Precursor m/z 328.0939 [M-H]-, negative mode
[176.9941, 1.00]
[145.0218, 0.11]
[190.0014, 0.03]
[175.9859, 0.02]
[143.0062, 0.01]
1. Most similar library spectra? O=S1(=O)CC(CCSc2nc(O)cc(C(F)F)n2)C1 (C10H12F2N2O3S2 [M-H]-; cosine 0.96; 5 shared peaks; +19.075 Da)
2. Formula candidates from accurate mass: C14H17F2N3O2S (+0.7 ppm), C12H22F2NO3PS (-4.3 ppm), C15H20ClNO5 (-5.5 ppm); 62 CHNOPSFCl formulas within 10 ppm
3. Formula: C14H17F2N3O2S
4. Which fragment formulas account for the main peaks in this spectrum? 190.0014 C6H4F2N2OS-; 176.9941 C5H3F2N2OS-; 145.0218 C5H3F2N2O-
5. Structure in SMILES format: N#CC1(CCCSc2nc(O)cc(C(F)F)n2)CCOCC1
6. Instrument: Bruker timsTOF Pro 2
7. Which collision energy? 40 eV
8. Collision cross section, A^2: 184.0
